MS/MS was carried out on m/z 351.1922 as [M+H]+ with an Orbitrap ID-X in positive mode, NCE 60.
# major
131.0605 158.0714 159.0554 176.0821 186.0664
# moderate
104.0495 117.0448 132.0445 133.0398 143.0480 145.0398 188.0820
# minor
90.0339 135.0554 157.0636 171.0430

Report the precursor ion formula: C19H23N6O+. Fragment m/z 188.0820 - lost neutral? C9H13N3. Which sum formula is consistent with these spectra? C19H22N6O. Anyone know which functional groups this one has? amide, pyridine, piperidine, pyrazole. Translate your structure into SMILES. Cn1cc(-c2ncccc2C(=O)N2CCC(c3ccnn3C)CC2)cn1.
